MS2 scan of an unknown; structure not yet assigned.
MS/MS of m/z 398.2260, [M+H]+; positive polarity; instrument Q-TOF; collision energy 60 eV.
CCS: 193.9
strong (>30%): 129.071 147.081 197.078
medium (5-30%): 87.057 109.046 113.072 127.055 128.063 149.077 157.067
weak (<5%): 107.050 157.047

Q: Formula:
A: C20H29F2N3O3
Q: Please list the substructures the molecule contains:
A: tertiary amine, urea, benzene ring, morpholine
Q: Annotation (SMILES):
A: CC1(C)COCCN1CCNC(=O)NC1CCCc2cc(OC(F)F)ccc21
